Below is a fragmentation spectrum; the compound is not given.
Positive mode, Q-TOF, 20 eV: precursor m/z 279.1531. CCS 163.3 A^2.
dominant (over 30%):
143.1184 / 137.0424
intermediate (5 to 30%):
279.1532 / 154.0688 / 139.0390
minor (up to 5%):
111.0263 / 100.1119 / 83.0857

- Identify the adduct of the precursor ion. [M+H]+
- Molecular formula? C15H22N2OS
- Connectivity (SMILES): CCC1(NC(=O)NC2CCCc3sccc32)CCC1
- Known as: 3-(1-ethylcyclobutyl)-1-(4,5,6,7-tetrahydro-1-benzothiophen-4-yl)urea
